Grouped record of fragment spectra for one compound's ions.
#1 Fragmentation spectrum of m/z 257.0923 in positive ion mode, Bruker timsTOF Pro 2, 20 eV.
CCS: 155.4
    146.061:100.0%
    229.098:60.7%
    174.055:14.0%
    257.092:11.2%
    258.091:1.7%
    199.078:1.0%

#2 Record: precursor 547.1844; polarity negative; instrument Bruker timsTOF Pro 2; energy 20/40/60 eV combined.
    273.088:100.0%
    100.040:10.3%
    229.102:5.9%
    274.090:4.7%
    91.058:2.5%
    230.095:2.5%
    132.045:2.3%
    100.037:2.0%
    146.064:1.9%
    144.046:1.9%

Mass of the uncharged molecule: 274.0956 from 257.0923 as [M+H-H2O]+; 274.0958 from 547.1844 as [2M-H]-.
{"formula": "C14H14N2O4", "fragments": "from the [2M-H]- precursor, 273.088 C14H13N2O4-; 100.040 C4H6NO2-", "smiles": "O=C(CN1Cc2ccccc2C1=O)NC1(C(=O)O)CC1", "name": "1-[2-(1-oxo-2,3-dihydro-1H-isoindol-2-yl)acetamido]cyclopropane-1-carboxylic acid"}
